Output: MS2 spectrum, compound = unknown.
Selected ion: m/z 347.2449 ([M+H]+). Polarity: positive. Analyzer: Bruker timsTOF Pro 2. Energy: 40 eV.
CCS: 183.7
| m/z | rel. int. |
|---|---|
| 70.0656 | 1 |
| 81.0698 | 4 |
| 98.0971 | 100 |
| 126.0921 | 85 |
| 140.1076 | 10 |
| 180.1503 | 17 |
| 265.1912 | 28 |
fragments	265.1912 C15H25N2O2+; 180.1503 C10H18N3+; 140.1076 C8H14NO+; 126.0921 C7H12NO+; 98.0971 C6H12N+; 81.0698 C6H9+
formula	C19H30N4O2
rdbe	7
smiles	CC(=O)NC(C(=O)N1CCCCC1Cn1cc(C)cn1)C1CCCC1
